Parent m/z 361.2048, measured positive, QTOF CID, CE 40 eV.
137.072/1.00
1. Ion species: [M+H]+
2. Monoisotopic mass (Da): 360.1962
3. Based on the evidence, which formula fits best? C19H25FN4O2
4. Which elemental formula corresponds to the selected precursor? C19H26FN4O2+
5. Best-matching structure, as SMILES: CCc1cc(C(=O)NCC(c2cccc(F)c2)N2CCOCC2)nn1C
